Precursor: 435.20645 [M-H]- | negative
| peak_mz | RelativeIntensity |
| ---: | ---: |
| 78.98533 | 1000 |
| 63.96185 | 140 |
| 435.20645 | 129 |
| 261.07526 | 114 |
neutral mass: 436.2144
formula: C21H32N4O4S
precursor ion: C21H31N4O4S-
fragments: 78.98533 CH3O2S-, 63.96185 O2S-
rdbe: 8
groups: amide, tertiary amine, aniline nitrogen, sulfonamide, benzene ring, piperazine
smiles: Cc1ccc(C(=O)N2CCN(CC(=O)N3CCCCCC3)CC2)cc1NS(C)(=O)=O
instrument: Orbitrap ID-X
collision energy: NCE 45
